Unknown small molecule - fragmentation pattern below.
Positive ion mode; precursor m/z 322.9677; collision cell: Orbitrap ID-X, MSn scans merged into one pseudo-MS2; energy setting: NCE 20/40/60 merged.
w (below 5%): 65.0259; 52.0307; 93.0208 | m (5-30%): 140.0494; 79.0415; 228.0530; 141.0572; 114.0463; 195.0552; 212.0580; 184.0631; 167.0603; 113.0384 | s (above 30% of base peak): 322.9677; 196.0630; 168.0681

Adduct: [M+H]+
Precursor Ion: C12H8IN2O+
Fragments: 196.0630 C12H8N2O+, 195.0552 C12H7N2O+, 168.0681 C11H8N2+, 167.0603 C11H7N2+
Formula: C12H7IN2O
Rdbe: 10
Groups: benzene ring; pyridine
Smiles: Ic1ccc(-c2nc3ncccc3o2)cc1
